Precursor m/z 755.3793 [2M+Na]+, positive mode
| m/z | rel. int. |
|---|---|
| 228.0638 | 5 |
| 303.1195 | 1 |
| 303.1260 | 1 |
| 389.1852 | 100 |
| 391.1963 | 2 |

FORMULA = C22H26N2O3
FRAGMENTS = 228.0638 C11H11NNaO3+
GROUPS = amide; benzene ring
NAME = 2-[(dimethylcarbamoyl)methoxy]-N-[(1,2,3,4-tetrahydronaphthalen-1-yl)methyl]benzamide
SMILES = CN(C)C(=O)COc1ccccc1C(=O)NCC1CCCc2ccccc21
INSTRUMENT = Bruker timsTOF Pro 2
COLLISION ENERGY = 60 eV
CCS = 274.1
